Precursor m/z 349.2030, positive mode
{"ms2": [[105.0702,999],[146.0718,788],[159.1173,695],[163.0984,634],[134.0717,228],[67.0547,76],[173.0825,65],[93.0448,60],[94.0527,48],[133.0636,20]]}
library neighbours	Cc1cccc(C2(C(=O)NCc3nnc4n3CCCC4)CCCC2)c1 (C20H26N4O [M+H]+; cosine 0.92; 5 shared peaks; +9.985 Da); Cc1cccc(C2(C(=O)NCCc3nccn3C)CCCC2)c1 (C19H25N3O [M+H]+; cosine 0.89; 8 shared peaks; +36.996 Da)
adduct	[M+H]+
neutral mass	348.1950
formula	C21H24N4O
name	1-(3-methylphenyl)-N-(2-{[1,2,4]triazolo[4,3-a]pyridin-3-yl}ethyl)cyclopentane-1-carboxamide
smiles	Cc1cccc(C2(C(=O)NCCc3nnc4ccccn34)CCCC2)c1
instrument	Bruker timsTOF Pro 2
collision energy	40 eV
ccs	178.2
